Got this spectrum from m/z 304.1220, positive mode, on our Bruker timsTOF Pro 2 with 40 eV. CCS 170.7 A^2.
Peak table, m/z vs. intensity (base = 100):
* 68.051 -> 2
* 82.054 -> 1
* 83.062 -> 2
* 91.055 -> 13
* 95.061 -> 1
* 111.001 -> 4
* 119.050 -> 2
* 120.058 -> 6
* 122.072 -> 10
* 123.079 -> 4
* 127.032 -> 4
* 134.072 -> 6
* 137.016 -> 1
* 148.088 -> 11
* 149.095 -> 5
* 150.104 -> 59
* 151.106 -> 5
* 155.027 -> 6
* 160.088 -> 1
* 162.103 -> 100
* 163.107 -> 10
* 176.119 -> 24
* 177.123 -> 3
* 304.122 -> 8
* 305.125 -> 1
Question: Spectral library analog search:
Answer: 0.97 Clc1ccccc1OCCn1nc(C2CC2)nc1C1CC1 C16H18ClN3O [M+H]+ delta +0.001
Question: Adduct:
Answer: [M+H]+
Question: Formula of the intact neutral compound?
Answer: C16H18ClN3O
Question: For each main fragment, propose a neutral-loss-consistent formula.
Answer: 176.119 C10H14N3+; 162.103 C9H12N3+; 91.055 C7H7+
Question: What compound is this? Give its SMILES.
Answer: Clc1cccc(OCCn2nc(C3CC3)nc2C2CC2)c1
